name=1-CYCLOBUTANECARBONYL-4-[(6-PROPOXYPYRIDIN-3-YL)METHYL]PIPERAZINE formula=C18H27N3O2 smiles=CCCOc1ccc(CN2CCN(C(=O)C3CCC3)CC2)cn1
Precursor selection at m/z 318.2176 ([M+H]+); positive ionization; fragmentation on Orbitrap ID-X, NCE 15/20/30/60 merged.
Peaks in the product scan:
strong (>30%): 108.045 [C6H6NO+] 150.091 [C9H12NO+]
medium (5-30%): 80.050 [C5H6N+] 318.218 [C18H28N3O2+]
weak (<5%): 53.039 [C4H5+]
